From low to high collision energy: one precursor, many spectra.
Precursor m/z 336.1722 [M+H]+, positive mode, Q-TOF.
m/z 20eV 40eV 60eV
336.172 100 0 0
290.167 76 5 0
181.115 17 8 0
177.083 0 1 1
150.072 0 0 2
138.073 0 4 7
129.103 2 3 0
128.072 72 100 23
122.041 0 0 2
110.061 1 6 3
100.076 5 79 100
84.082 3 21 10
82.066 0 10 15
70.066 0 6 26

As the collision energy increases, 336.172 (C17H23FN3O3+) gives way to 100.076 (C5H10NO+) as the dominant ion.
1. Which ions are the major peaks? 290.167 C16H21FN3O+, 181.115 C10H14FN2+, 128.072 C6H10NO2+, 100.076 C5H10NO+, 84.082 C5H10N+, 82.066 C5H8N+, 70.066 C4H8N+
2. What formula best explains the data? C17H22FN3O3
3. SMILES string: O=C(O)C1CCCN1CC(=O)N1CCN(c2ccccc2F)CC1
